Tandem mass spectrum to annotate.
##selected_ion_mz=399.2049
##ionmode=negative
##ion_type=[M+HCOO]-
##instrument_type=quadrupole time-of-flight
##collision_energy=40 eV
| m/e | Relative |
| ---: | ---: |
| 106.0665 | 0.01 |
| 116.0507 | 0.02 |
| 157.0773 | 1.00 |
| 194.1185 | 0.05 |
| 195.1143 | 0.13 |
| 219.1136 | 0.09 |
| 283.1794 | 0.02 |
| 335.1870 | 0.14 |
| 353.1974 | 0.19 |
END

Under [M+HCOO]-, neutral M equals 399.2049 - 44.9982 = 354.2067 Da.
Of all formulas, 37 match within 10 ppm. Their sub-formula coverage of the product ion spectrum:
C17H27FN4O3 -0.1 ppm, 100%
C13H26N10S +1.2 ppm, 100%
C20H26N4O2 +3.2 ppm, 100%
C15H27ClN8 +5.6 ppm, 100%
C15H24F2N8 -7.1 ppm, 100%
Coverage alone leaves C20H26N4O2 and C13H26N10S tied. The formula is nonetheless C20H26N4O2 (+3.2 ppm, RDBE 10).
Key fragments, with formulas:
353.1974 C20H25N4O2-, loss of formic acid from the adduct (CH2O2)
335.1870 C20H23N4O-, loss of CH4O3
195.1143 C10H15N2O2-, loss of C11H12N2O2
157.0773 C10H9N2-, loss of C11H18N2O4
It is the C20H26N4O2 compound drawn as Cc1ccccc1-n1cc(C(=O)NC2(C(N)=O)CCC(C)(C)CC2)cn1.
